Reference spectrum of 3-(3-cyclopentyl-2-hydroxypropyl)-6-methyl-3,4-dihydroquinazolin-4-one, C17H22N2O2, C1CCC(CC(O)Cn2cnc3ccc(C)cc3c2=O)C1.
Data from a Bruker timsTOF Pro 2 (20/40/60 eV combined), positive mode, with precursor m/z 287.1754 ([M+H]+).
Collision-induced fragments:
strong (>30%): 161.072 [C9H9N2O+] 287.176 [C17H23N2O2+]
medium (5-30%): 144.045 [C9H6NO+] 91.055 106.066 118.064 116.050
weak (<5%): 134.061 79.055 [C6H7+] 77.039 [C6H5+] 143.061 [C9H7N2+]
Ion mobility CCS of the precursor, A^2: 173.5
